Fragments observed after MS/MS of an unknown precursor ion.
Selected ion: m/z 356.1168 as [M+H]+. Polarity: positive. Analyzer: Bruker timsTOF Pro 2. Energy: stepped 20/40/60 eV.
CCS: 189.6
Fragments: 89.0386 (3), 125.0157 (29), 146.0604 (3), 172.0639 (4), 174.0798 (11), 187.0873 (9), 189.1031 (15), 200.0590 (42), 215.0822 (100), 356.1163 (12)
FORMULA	C19H18ClN3O2
SMILES	COc1ccccc1-c1nn(C)cc1C(=O)NCc1ccc(Cl)cc1
